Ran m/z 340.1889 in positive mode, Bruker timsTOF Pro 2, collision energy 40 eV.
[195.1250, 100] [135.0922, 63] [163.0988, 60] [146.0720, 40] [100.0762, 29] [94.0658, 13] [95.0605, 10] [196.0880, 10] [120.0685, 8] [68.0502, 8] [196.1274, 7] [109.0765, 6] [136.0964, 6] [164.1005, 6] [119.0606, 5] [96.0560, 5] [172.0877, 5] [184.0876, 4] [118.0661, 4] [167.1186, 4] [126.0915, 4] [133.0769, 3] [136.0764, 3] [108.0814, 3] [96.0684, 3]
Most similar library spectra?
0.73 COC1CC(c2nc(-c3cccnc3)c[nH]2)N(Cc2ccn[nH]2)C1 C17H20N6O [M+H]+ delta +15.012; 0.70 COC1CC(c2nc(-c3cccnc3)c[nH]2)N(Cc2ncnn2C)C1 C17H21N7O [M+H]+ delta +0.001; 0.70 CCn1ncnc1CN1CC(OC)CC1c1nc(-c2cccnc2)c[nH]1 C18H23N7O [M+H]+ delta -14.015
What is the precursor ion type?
[M+H]+
Monoisotopic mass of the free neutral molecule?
339.1808
Which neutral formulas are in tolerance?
C14H30NO6P (+1.6 ppm), C17H21N7O (+2.6 ppm), C13H27ClFN5O2 (-6.2 ppm), C14H27F2N3O2S (+7.1 ppm); 33 CHNOPSFCl formulas within 10 ppm
Suggest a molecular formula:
C17H21N7O
Structural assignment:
COC1CC(c2nc(-c3cccnc3)c[nH]2)N(Cc2cn(C)nn2)C1
